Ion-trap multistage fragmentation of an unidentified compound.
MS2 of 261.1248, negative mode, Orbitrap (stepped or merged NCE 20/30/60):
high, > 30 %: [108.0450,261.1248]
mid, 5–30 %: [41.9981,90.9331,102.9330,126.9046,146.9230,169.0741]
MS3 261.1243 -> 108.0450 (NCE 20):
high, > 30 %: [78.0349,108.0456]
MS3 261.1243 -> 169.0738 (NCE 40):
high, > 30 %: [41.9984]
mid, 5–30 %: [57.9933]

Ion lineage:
C14H17N2O3- -(C8H11NO2)-> C6H6NO-
C14H17N2O3- -(C6H6N)-> C8H11NO3-
Q: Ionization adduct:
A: [M-H]-
Q: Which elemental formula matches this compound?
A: C14H18N2O3
Q: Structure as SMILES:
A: O=C(NOCc1cccnc1)C12CCCC1OCC2
